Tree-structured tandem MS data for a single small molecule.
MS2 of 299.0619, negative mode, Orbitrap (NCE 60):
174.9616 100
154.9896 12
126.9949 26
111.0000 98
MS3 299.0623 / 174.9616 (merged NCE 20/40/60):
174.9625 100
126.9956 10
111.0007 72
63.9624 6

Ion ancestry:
C13H16ClN2O2S-, minus C7H12N2 gives C6H4ClO2S-
ADDUCT: [M-H]-
FORMULA: C13H17ClN2O2S
SMILES: O=S(=O)(NN=C1CCCCCC1)c1ccc(Cl)cc1
